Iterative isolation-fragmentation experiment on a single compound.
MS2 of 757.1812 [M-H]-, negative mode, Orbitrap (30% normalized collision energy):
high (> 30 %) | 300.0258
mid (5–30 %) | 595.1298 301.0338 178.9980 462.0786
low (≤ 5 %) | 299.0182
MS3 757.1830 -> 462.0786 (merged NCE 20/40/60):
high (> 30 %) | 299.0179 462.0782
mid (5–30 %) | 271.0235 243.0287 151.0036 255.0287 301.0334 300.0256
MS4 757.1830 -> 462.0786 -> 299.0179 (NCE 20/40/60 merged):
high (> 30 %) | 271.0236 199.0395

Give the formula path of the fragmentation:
C32H37O21- -(C11H19O9)-> C21H18O12- -(C6H11O5)-> C15H7O7-
formula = C32H38O21
class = Flavonoid glycosides
smiles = O1C(CO)C(O)C(O)C(OC2OCC(O)C(O)C2O)C1OC1C(O)C(CO)OC(Oc2c(-c3ccc(O)c(O)c3)oc3cc(O)cc(O)c3c2=O)C1O
